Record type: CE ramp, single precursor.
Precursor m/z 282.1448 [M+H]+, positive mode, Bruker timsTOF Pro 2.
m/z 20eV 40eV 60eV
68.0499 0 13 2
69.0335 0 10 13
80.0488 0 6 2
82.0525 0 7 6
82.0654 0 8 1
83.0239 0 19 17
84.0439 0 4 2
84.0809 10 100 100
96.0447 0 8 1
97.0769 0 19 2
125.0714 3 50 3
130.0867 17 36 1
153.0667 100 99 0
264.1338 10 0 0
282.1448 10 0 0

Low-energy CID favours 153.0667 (C7H9N2O2+), whereas high-energy CID favours 84.0809 (C5H10N+).
Question: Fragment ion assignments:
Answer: 264.1338 C13H18N3O3+, 153.0667 C7H9N2O2+, 130.0867 C6H12NO2+, 125.0714 C6H9N2O+, 97.0769 C5H9N2+, 84.0809 C5H10N+, 83.0239 C3H3N2O+, 69.0335 C4H5O+
Question: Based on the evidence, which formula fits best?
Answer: C13H19N3O4
Question: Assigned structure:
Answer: Cc1noc(CCCC(=O)N2CCCCC2C(=O)O)n1
